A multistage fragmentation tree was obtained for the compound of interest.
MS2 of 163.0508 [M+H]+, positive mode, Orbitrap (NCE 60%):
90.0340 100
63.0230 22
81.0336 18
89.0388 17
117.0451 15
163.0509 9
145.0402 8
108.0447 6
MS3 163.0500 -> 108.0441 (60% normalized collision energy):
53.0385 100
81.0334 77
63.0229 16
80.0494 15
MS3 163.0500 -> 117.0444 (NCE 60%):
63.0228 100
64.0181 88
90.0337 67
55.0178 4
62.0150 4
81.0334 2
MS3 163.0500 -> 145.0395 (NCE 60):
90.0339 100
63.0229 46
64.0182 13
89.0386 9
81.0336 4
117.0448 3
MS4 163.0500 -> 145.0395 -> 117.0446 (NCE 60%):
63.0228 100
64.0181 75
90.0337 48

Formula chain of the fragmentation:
C8H7N2O2+ -(C2HNO)-> C6H6NO+
C8H7N2O2+ -(CH2O2)-> C7H5N2+
C8H7N2O2+ -(H2O)-> C8H5N2O+ -(CO)-> C7H5N2+
formula	C8H6N2O2
smiles	O=C(O)c1n[nH]c2ccccc12
name	Indazole-3-carboxylic acid
